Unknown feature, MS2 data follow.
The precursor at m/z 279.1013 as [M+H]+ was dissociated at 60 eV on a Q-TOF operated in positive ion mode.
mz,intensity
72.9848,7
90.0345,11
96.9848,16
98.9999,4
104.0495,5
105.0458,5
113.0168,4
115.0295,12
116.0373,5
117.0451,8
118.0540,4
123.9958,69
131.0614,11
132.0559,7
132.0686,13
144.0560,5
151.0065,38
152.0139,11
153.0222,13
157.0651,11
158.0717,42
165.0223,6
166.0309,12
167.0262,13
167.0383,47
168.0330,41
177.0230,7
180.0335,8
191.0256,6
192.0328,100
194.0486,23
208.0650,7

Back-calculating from [M+H]+, 279.1013 - 1.0073 yields a neutral mass of 278.0940 Da.
Accurate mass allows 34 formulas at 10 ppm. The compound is C13H15ClN4O (+2.1 ppm, 8 rings plus double bonds).
Proposed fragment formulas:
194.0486 C9H9ClN3+, loss of C4H7NO
192.0328 C9H7ClN3+, loss of C4H9NO
168.0330 C7H7ClN3+, loss of C6H9NO
167.0383 C8H8ClN2+, loss of C5H8N2O
158.0717 C9H8N3+, loss of C4H8ClNO
153.0222 C7H6ClN2+, loss of C6H10N2O
151.0065 C7H4ClN2+, loss of C6H12N2O
132.0686 C8H8N2+, loss of C5H8ClN2O
123.9958 C6H3ClN+, loss of C7H13N3O
This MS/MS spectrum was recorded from CCN1CCN(c2nc(C)c(C#N)cc2Cl)CC1=O, which has the formula C13H15ClN4O.
